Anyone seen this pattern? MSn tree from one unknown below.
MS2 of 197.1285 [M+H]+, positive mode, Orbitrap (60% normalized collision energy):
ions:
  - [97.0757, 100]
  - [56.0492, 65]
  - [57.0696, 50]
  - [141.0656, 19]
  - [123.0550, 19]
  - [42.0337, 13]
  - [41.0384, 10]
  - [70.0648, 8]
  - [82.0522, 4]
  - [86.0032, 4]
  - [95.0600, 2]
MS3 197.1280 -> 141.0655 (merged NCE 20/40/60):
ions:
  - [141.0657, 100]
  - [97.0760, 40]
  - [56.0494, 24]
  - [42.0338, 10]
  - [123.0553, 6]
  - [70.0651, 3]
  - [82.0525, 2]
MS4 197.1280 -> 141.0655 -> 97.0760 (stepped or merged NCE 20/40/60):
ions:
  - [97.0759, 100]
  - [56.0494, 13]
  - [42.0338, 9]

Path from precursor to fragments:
C10H17N2O2+ -(C4H8)-> C6H9N2O2+ -(CO2)-> C5H9N2+
{"formula": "C10H16N2O2", "smiles": "Cc1nn(C(C)(C)C)c(C)c1C(=O)O"}
